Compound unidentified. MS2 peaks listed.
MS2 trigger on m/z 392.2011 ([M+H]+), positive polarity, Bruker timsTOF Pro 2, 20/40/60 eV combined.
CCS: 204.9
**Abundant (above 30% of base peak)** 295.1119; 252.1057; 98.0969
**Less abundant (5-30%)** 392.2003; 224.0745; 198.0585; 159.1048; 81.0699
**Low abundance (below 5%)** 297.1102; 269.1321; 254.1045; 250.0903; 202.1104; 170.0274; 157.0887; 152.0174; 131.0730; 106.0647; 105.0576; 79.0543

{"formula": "C20H29N3O3S", "groups": "aniline nitrogen, urea, benzene ring, piperidine", "smiles": "C1CC2CC2(NC(=O)NC2CCN(c3ccc(S(=O)(=O)CC)cc3)CC2)C1"}
